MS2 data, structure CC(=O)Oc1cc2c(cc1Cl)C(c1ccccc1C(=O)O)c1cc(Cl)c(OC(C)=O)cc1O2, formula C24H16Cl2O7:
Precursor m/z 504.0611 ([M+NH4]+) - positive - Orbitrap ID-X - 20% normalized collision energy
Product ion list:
427.0146,"100" "C22H13Cl2O5+"
469.0257,"49" "C24H15Cl2O6+"
385.0027,"46" "C20H11Cl2O4+"
